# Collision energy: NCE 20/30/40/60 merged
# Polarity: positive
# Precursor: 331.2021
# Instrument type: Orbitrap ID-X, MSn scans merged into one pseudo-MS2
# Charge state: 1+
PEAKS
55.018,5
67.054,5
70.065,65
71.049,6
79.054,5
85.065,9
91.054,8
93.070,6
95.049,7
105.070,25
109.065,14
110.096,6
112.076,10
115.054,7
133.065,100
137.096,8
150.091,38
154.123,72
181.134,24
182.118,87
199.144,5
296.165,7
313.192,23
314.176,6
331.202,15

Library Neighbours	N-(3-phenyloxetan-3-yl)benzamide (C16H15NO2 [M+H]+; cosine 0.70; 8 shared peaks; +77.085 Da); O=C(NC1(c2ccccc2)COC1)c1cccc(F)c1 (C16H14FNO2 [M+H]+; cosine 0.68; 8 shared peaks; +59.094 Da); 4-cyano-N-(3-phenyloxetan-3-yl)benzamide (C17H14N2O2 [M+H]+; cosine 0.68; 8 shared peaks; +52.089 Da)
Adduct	[M+H]+
Formula	C19H26N2O3
Smiles	CC1(C)C2OCCCC2C1(N)C(=O)NC1c2ccccc2CC1O
